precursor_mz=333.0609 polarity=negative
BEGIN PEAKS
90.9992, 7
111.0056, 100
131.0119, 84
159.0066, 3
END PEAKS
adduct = [M-H]-
neutral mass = 334.0678
formula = C15H9F3N4O2
precursor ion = C15H8F3N4O2-
fragments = 159.0066 C7H2F3O-; 131.0119 C6H2F3-; 111.0056 C6HF2-; 90.9992 C6F-
rdbe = 12
smiles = O=C(NCc1nc(-c2ccccn2)no1)c1cc(F)c(F)c(F)c1
instrument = Bruker timsTOF Pro 2
collision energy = 60 eV
ccs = 176.4
